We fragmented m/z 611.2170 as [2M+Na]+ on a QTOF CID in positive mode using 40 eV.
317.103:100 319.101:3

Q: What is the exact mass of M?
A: 294.1135
Q: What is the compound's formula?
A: C15H19ClN2O2
Q: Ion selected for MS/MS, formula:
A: C30H38Cl2N4NaO4+
Q: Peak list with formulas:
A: 317.103 C15H19ClN2NaO2+
